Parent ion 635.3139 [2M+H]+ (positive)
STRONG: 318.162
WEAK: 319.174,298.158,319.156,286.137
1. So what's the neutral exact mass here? 317.1540
2. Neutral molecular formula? C17H20FN3O2
3. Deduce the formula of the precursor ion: C34H41F2N6O4+
4. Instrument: Bruker timsTOF Pro 2
5. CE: 40 eV
6. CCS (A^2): 244.7
